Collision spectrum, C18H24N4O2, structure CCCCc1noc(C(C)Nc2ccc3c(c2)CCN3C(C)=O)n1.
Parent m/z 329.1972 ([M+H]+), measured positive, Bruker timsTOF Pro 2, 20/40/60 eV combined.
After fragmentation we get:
203.1187,100[C12H15N2O+] 119.0731,21[C8H9N+] 134.0854,18[C8H10N2+] 133.0763,14[C8H9N2+] 118.0654,13[C8H8N+]
176.0950,13[C10H12N2O+] 161.1076,12[C10H13N2+] 201.1031,8[C12H13N2O+] 144.0812,7[C10H10N+] 329.1963,6[C18H25N4O2+]
159.0919,5[C10H11N2+] 160.0990,4[C10H12N2+] 132.0771,4 160.0762,3[C10H10NO+] 161.0837,3
133.0890,3[C9H11N+] 117.0570,2[C8H7N+]
CCS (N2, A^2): 189.7
